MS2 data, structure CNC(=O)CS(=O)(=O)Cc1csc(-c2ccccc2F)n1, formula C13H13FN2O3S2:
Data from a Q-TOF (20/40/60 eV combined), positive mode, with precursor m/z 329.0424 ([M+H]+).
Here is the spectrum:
70.996 (58) 122.041 (116) 192.028 (999)(C10H7FNS+) 210.039 (27) 234.039 (26) 298.001 (66)(C12H9FNO3S2+) 329.043 (307)(C13H14FN2O3S2+)
